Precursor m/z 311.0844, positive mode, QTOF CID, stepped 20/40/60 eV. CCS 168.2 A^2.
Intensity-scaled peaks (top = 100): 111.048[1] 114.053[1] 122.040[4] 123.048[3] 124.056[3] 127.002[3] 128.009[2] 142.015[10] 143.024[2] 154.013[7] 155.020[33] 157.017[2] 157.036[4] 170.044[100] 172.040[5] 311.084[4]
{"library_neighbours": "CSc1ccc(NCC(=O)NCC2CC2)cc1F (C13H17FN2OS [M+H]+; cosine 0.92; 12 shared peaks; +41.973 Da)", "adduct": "[M+H]+", "formula": "C12H14F4N2OS", "precursor_ion": "C12H15F4N2OS+", "fragments": "170.044 C8H9FNS+; 154.013 C7H5FNS+; 127.002 C6H4FS+; 123.048 C7H6FN+; 122.040 C7H5FN+", "groups": "amide; aniline nitrogen; thioether; benzene ring; trifluoromethyl; aryl fluoride", "smiles": "CSc1ccc(NCC(=O)N(C)CC(F)(F)F)cc1F"}
